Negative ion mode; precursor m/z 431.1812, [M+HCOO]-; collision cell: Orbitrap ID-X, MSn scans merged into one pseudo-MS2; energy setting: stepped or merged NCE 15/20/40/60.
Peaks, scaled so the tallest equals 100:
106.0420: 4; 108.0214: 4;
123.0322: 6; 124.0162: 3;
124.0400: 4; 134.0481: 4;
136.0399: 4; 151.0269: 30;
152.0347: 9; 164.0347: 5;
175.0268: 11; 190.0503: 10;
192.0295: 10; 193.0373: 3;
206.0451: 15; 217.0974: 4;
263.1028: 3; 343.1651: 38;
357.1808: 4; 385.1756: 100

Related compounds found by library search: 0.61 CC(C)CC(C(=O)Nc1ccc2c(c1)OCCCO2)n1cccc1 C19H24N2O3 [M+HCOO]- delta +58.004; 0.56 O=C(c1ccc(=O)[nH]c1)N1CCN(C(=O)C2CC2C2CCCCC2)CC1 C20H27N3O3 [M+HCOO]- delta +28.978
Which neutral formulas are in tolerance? C19H28F2N2O2S (-2.5 ppm), C21H26N2O5 (-3.0 ppm), C13H27FN4O8 (+4.4 ppm); 43 CHNOPSFCl formulas within 5 ppm
Which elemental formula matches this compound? C21H26N2O5
Product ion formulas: 385.1756 C21H25N2O5-; 343.1651 C19H23N2O4-; 151.0269 C7H5NO3-
What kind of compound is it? Benzoxazines / Benzoxazinones
Connectivity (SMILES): COc1ccc(CC(C)(C)NCC(O)c2cc(O)cc3c2OCC(=O)N3)cc1
So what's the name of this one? Olodaterol
